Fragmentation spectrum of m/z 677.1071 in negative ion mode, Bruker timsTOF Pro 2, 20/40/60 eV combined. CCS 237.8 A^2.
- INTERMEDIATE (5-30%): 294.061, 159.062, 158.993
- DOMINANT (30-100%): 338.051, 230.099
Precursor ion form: [2M-H]-. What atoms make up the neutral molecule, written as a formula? C15H14FNO5S. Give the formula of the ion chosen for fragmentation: C30H27F2N2O10S2-. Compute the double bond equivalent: 9. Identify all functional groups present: carboxylic acid; phenol; aniline nitrogen; sulfonamide; benzene ring; aryl fluoride. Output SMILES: CCN(c1cccc(O)c1)S(=O)(=O)c1cc(F)cc(C(=O)O)c1. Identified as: 3-[ethyl(3-hydroxyphenyl)sulfamoyl]-5-fluorobenzoic acid.
